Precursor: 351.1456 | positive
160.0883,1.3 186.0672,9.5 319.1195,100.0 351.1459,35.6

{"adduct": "[M+H]+", "candidate_formulas": "C19H18N4O3 (+1.2 ppm), C11H22N6O5S (+3.1 ppm), C16H24F2O4S (+5.7 ppm), C10H25F2N4O3PS (+8.6 ppm); 75 CHNOPSFCl formulas within 10 ppm", "formula": "C19H18N4O3", "rdbe": "13", "groups": "ester; amide; methoxy; benzene ring; pyridine; pyrazole", "smiles": "COC(=O)c1ccc(C)c(NC(=O)c2cnn(-c3ccccn3)c2C)c1", "instrument": "Bruker timsTOF Pro 2", "collision_energy": "20 eV", "ccs": "180.6"}
